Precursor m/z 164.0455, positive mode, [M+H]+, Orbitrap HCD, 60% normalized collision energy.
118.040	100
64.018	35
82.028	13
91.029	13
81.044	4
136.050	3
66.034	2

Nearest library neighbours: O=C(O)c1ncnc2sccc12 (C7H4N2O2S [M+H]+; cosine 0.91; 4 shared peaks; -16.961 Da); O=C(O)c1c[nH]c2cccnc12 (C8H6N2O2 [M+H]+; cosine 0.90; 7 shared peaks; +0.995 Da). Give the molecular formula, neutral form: C7H5N3O2. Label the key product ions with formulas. 118.040 C6H4N3+. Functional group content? carboxylic acid; pyrimidine. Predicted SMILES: O=C(O)c1ncnc2[nH]ccc12. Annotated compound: 7H-PYRROLO[2,3-D]PYRIMIDINE-4-CARBOXYLIC ACID.
